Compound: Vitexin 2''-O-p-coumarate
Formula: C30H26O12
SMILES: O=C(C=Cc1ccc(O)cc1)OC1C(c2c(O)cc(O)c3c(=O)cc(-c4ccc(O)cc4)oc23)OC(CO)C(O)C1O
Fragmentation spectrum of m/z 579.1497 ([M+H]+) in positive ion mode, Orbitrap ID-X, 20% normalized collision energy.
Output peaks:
    Peak m/z    Rel. Int.          Ion
    147.0436           34      C9H7O2+
    271.0603            7    C15H11O5+
    295.0610            3    C17H11O5+
    309.0974            3    C15H17O7+
    313.0706            5    C17H13O6+
    397.0903            3    C21H17O8+
    415.1025            7    C21H19O9+
    433.1135           11   C21H21O10+
    459.1075            7    C26H19O8+
    579.1501          100   C30H27O12+
